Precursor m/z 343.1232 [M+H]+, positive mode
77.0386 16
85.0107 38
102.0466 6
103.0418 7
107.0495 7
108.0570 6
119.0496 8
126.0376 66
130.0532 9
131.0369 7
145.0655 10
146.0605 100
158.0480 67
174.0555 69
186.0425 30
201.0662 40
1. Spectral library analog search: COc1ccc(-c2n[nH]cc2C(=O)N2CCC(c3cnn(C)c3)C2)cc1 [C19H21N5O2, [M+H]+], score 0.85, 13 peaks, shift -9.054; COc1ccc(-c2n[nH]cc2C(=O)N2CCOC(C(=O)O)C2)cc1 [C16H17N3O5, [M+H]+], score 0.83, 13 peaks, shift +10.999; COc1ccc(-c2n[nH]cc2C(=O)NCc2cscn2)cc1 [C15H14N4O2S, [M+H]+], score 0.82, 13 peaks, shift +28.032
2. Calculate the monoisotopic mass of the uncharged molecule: 342.1150
3. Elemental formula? C17H18N4O2S
4. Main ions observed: 201.0662 C11H9N2O2+; 186.0425 C10H6N2O2+; 158.0480 C9H6N2O+; 130.0532 C8H6N2+; 126.0376 C6H8NS+; 108.0570 C5H6N3+; 107.0495 C7H7O+; 77.0386 C6H5+
5. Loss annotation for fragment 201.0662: C6H10N2S
6. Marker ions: 77.0386 = phenyl
7. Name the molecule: 3-(4-methoxyphenyl)-N-[1-(2-methyl-1,3-thiazol-4-yl)ethyl]-1H-pyrazole-4-carboxamide
8. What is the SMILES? COc1ccc(-c2n[nH]cc2C(=O)NC(C)c2csc(C)n2)cc1
9. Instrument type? Bruker timsTOF Pro 2
10. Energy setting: 60 eV
11. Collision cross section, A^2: 181.5
